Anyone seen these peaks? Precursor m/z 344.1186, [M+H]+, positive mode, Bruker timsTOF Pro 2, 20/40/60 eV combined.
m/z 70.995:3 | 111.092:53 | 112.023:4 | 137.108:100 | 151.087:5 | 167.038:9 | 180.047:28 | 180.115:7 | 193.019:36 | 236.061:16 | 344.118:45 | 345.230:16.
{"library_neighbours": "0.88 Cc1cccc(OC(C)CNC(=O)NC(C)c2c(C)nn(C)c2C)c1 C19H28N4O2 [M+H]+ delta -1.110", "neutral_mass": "343.1103", "formula": "C16H17N5O2S", "precursor_ion": "C16H18N5O2S+", "rdbe": "11", "smiles": "Cc1cccc(OCCNC(=O)c2sc(-c3nnc[nH]3)nc2C)c1", "name": "4-methyl-N-[2-(3-methylphenoxy)ethyl]-2-(4H-1,2,4-triazol-3-yl)-1,3-thiazole-5-carboxamide"}
